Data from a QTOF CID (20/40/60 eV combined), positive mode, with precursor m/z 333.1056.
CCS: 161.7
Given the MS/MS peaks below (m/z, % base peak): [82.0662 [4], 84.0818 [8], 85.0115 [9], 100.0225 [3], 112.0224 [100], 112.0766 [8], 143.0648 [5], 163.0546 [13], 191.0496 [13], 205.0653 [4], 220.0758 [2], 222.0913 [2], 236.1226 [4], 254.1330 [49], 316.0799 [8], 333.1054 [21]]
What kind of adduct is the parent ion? [M+H]+
Exact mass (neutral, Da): 332.0977
Formula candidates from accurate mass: C10H20ClF2N4O2P (+0.8 ppm), C12H20N4O3S2 (+1.9 ppm), C8H22ClN6O2PS (+9.7 ppm); 80 CHNOPSFCl formulas within 10 ppm
Formula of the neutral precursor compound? C12H20N4O3S2
Any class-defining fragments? 84.0818 = tetrahydropyridinium (piperidine type)
Give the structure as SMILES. Cc1ncsc1CN(C)C(=O)C1CCN(S(N)(=O)=O)CC1
Proper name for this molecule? N-methyl-N-[(4-methyl-1,3-thiazol-5-yl)methyl]-1-sulfamoylpiperidine-4-carboxamide
